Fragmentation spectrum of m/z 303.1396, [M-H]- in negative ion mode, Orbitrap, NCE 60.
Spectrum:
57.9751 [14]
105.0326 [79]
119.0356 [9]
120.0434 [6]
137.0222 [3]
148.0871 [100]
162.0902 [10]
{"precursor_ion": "C14H19N6S-", "formula": "C14H20N6S", "rdbe": "8", "groups": "pyrazole", "smiles": "CC(C)Cc1cc(-c2nn3c(CC(C)C)nnc3s2)n[nH]1"}
